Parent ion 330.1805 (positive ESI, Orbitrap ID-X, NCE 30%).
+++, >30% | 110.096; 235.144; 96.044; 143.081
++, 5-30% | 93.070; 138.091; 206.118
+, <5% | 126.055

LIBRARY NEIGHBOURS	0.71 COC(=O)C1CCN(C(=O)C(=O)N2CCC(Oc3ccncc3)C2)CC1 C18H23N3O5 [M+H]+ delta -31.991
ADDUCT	[M+H]+
NEUTRAL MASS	329.1739
FORMULA	C18H23N3O3
FRAGMENTS	235.144 C13H19N2O2+; 143.081 C6H11N2O2+; 110.096 C7H12N+; 96.044 C5H6NO+; 93.070 C7H9+
RDBE	9
SMILES	O=C1CCC(C(=O)N2C3CCC2CC(Oc2ccccn2)C3)CN1
